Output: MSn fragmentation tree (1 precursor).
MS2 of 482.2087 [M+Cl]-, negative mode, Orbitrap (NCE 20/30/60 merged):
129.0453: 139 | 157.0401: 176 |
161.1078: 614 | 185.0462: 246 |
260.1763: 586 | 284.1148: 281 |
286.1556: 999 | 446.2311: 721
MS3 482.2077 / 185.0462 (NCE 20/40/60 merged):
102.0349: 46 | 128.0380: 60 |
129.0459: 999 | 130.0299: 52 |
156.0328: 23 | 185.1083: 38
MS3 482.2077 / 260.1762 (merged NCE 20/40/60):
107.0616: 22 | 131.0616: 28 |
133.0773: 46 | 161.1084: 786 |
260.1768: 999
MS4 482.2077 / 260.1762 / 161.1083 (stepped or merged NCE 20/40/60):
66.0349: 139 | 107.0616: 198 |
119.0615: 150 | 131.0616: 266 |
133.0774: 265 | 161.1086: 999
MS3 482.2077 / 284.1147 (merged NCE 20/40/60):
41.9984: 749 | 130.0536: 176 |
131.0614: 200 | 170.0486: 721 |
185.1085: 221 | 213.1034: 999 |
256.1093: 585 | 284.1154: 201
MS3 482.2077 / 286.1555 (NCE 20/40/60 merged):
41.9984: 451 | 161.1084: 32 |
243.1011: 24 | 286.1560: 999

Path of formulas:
C24H29ClN7O2-, minus C15H24ClN3O gives C9H5N4O-
C24H29ClN7O2-, minus C9H7ClN4O gives C15H22N3O-, minus C5H9NO gives C10H13N2-
C24H29ClN7O2-, minus C10H15ClN2 gives C14H14N5O2-
formula	C24H29N7O2
smiles	c1cc(-n2cnnn2)ccc1CC(=O)NC(CCC)C(=O)Nc1cccc(N2CCCC2)c1
